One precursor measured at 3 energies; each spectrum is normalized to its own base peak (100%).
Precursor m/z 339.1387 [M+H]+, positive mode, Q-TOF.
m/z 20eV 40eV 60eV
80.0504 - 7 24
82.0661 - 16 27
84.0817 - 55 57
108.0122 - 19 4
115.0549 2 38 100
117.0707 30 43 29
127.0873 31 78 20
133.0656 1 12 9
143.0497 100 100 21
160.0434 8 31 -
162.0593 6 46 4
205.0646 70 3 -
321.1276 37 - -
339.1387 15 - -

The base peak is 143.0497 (C10H7O+) when the collision energy is low and 115.0549 (C9H7+) when it is high.
fragments: 321.1276 C16H21N2O3S+, 162.0593 C6H12NO2S+, 160.0434 C6H10NO2S+, 143.0497 C10H7O+, 133.0656 C9H9O+, 127.0873 C6H11N2O+, 117.0707 C9H9+, 115.0549 C9H7+
formula: C16H22N2O4S
smiles: CS(=O)(=O)N1CCC(CNC(=O)C2(O)Cc3ccccc3C2)C1
